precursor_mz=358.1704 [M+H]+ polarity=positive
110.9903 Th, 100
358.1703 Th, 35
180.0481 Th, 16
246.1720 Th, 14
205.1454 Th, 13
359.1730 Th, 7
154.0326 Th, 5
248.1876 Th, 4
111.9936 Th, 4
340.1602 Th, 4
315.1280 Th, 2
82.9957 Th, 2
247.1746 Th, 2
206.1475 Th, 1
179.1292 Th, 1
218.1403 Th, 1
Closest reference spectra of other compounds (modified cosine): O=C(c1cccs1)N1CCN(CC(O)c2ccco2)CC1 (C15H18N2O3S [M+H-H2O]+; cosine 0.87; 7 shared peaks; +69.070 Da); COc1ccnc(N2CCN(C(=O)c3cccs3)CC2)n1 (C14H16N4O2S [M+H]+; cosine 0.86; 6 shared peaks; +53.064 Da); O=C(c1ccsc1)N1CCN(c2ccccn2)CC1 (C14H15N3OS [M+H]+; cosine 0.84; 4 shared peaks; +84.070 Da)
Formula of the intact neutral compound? C18H23N5OS
Identify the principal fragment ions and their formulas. 246.1720 C13H20N5+; 180.0481 C9H10NOS+; 110.9903 C5H3OS+
Which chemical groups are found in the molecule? amide, piperidine, piperazine, thiophene, pyrimidine
Structure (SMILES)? O=C(c1ccsc1)N1CCN(c2cc(N3CCCCC3)ncn2)CC1
Compound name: 4-(piperidin-1-yl)-6-[4-(thiophene-3-carbonyl)piperazin-1-yl]pyrimidine
Which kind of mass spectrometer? Bruker timsTOF Pro 2
CE: 40 eV
CCS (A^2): 192.5
